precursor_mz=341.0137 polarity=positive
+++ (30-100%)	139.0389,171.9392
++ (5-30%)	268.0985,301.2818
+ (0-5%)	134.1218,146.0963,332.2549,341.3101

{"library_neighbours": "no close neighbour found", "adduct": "[M+H]+", "formula": "C13H13BrN2O4", "smiles": "Cc1oc(CN(C)C(=O)c2cc(Br)c[nH]2)cc1C(=O)O", "instrument": "Bruker timsTOF Pro 2", "collision_energy": "40 eV", "ccs": "232.6"}
